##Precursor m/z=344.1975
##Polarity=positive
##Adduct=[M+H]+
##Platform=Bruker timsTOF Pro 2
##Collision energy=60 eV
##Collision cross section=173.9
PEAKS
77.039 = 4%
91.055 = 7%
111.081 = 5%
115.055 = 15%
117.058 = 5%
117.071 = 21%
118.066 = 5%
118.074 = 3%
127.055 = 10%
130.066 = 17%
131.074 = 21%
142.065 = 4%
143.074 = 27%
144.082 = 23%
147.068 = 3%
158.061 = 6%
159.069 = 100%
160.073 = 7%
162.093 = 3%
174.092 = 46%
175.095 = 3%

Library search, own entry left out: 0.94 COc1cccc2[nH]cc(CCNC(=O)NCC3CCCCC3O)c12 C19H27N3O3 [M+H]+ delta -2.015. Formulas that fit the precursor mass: C19H25N3O3 (+1.8 ppm), C13H27F2N3O5 (-4.8 ppm), C9H29N9OS2 (-10.0 ppm); 40 CHNOPSFCl formulas within 10 ppm. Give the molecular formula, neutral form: C19H25N3O3. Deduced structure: COc1cccc2[nH]cc(CCNC(=O)NC3CC4OCCCC34)c12.
